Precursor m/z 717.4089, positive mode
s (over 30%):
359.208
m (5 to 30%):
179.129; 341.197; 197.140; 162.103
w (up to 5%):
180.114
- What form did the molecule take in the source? [2M+H]+
- Neutral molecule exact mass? 358.2005
- Write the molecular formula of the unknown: C19H26N4O3
- Write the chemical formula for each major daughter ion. 359.208 C19H27N4O3+, 341.197 C19H25N4O2+, 179.129 C9H15N4+
- Count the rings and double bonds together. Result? 9
- Connectivity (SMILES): COc1cc(CC(=O)NCC2CC(c3nncn3C)CC2O)ccc1C
- Which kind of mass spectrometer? Bruker timsTOF Pro 2
- Energy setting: 20/40/60 eV combined
- Collision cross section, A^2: 249.4
